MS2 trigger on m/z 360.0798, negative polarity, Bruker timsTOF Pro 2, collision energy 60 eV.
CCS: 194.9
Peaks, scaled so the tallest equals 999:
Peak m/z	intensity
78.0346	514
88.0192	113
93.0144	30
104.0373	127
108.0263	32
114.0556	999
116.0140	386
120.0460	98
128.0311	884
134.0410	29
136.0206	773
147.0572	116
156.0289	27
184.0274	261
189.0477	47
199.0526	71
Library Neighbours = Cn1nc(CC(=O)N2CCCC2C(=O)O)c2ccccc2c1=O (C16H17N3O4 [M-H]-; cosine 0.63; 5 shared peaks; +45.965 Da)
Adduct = [M-H]-
Candidate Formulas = C17H13F2N3O4 (-0.9 ppm), C12H19N5O4S2 (-2.1 ppm), C9H20FN5O5S2 (-5.3 ppm), C16H8FN9O (+9.7 ppm); 116 CHNOPSFCl formulas within 10 ppm
Formula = C17H13F2N3O4
Smiles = O=C(NC1CCN(c2c(F)cccc2F)C1=O)c1ccc(C(=O)O)nc1
